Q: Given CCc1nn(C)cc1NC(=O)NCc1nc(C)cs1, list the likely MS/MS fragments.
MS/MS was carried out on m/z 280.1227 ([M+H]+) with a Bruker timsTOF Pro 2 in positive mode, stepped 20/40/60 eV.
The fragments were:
70.9962 [5]
72.0039 [7]
85.0113 [4]
112.0222 [100]
126.1031 [6]
129.0488 [40]
152.0825 [25]
155.0279 [9]
280.1238 [2]
